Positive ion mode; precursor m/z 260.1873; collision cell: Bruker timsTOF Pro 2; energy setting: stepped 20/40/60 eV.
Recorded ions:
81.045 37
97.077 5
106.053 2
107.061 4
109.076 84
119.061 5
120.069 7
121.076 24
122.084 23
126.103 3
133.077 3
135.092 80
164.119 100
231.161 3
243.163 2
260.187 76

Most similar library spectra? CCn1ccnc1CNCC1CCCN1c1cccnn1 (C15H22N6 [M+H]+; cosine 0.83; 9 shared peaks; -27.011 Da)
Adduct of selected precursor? [M+H]+
Computed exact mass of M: 259.1797
Molecular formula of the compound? C14H21N5
Fragment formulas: 164.119 C9H14N3+, 135.092 C8H11N2+, 109.076 C6H9N2+
Best-matching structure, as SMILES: CCn1ccnc1CNCC1CCCn2ccnc21
Compound: [(1-ethyl-1H-imidazol-2-yl)methyl]({5H,6H,7H,8H-imidazo[1,2-a]pyridin-8-yl}methyl)amine
